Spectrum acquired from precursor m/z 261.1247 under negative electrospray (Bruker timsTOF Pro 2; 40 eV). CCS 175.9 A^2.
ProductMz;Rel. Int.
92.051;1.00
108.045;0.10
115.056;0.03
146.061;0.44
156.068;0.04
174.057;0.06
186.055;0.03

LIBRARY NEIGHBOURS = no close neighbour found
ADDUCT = [M-H]-
FORMULA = C14H18N2O3
SMILES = COCCN1CC(C(=O)Nc2ccccc2)CC1=O
